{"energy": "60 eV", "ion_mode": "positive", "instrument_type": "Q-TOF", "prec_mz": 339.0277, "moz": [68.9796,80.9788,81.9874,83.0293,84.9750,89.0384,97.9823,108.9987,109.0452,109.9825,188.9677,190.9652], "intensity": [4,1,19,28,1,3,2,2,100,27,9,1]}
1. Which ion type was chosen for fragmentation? [M+H]+
2. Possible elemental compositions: C14H11FN2O3S2 (+2.7 ppm), C13H16ClFO3S2 (-2.7 ppm), C12H2F4N6O2 (+8.5 ppm), C8H7F5N2O7 (+9.1 ppm), C13H10F4O4S (-9.4 ppm); 128 CHNOPSFCl formulas within 10 ppm
3. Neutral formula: C14H11FN2O3S2
4. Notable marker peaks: 109.0452 = fluorobenzyl
5. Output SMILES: CS(=O)(=O)c1cc(-c2nc(Cc3ccccc3F)no2)cs1
